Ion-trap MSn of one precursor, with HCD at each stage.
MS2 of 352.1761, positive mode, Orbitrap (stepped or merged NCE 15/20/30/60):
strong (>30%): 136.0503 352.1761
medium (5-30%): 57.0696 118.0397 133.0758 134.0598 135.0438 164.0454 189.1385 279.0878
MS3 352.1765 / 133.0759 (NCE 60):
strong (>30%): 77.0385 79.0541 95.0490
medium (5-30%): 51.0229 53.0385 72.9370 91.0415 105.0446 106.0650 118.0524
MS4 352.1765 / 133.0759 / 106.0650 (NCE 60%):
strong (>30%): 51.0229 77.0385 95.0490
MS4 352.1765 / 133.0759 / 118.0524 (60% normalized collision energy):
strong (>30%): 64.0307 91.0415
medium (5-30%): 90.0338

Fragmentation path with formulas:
C19H22N5O2+, minus C11H13N3O2 gives C8H9N2+, minus CHN gives C7H8N+
C19H22N5O2+, minus C11H13N3O2 gives C8H9N2+, minus CH3 gives C7H6N2+
PRECURSOR_TYPE: [M+H]+. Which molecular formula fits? C19H21N5O2. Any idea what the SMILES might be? Cc1cc(C(=O)NCC(C)C)ccc1NC(=O)c1ccc2[nH]ncc2n1.
